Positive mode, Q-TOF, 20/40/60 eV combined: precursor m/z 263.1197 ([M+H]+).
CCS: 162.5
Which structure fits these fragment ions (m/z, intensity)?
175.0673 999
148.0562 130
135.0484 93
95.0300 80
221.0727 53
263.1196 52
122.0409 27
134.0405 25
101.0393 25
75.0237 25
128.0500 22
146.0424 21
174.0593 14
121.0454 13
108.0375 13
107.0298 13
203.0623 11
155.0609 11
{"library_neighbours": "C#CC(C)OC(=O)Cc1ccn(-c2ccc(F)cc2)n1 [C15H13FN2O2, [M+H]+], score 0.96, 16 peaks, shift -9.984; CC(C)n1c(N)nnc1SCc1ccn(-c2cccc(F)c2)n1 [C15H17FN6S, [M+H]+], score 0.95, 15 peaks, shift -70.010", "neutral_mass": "262.1118", "formula": "C14H15FN2O2", "fragments": "221.0727 C11H10FN2O2+; 175.0673 C10H8FN2+; 95.0300 C6H4F+", "rdbe": "8", "smiles": "CCCOC(=O)Cc1ccn(-c2ccc(F)cc2)n1"}
